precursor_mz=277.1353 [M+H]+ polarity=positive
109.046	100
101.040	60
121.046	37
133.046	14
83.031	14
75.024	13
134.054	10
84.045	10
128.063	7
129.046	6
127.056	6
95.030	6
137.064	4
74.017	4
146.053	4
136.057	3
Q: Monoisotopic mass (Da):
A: 276.1274
Q: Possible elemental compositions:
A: C8H17FN8S (-0.2 ppm), C15H17FN2O2 (+2.2 ppm), C18H16N2O (+6.4 ppm), C12H21FN2O2S (-10.0 ppm); 19 CHNOPSFCl formulas within 10 ppm
Q: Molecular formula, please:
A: C15H17FN2O2
Q: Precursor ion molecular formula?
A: C15H18FN2O2+
Q: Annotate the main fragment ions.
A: 133.046 C9H6F+, 121.046 C8H6F+, 109.046 C7H6F+
Q: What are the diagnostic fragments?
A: 109.046 = fluorobenzyl
Q: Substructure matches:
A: amide, lactam, benzene ring, aryl fluoride
Q: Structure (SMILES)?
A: O=C1CCC(C(=O)NCC2(c3ccc(F)cc3)CC2)N1
Q: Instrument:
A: Bruker timsTOF Pro 2
Q: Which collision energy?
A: 60 eV
Q: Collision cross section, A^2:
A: 161.6
